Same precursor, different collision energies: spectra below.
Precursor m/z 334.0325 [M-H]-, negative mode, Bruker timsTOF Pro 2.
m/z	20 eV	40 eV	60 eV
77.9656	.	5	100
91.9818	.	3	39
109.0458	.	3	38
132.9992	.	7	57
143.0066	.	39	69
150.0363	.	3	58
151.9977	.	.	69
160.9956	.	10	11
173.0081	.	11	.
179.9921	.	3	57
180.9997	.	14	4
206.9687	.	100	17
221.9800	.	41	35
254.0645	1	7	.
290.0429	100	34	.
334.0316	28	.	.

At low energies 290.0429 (C12H14ClFNO2S-) dominates the spectrum; 77.9656 (NO2S-) does so at high energies.
1. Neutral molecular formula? C13H15ClFNO4S
2. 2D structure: Cc1cc(S(=O)(=O)N2CC(C)C(C(=O)O)C2)c(Cl)cc1F
3. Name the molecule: rac-(3R,4R)-1-(2-chloro-4-fluoro-5-methylbenzenesulfonyl)-4-methylpyrrolidine-3-carboxylic acid
